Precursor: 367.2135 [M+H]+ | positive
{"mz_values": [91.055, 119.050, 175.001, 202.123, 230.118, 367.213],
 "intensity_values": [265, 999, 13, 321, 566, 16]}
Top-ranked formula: C21H26N4O2. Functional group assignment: amide, benzene ring, piperidine, pyrimidine. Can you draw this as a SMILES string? Cc1cc(CNC(=O)C2CCCCN2C(=O)c2ccccc2C)nc(C)n1. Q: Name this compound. N-[(2,6-dimethylpyrimidin-4-yl)methyl]-1-(2-methylbenzoyl)piperidine-2-carboxamide. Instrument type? Bruker timsTOF Pro 2. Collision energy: 20/40/60 eV combined. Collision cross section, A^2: 186.6.
